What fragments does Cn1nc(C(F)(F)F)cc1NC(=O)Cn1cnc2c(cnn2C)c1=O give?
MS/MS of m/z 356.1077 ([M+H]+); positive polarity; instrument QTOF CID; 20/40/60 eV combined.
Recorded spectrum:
• 133.0514[82] <C6H5N4+>
• 134.0354[11] <C6H4N3O+>
• 136.0510[5] <C6H6N3O+>
• 146.0527[19] <C5H6F2N3+>
• 163.0621[98]
• 166.0593[24] <C5H7F3N3+>
• 191.0570[100] <C8H7N4O2+>
• 336.1008[3] <C13H12F2N7O2+>
• 356.1078[9] <C13H13F3N7O2+>
Ion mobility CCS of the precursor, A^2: 179.0
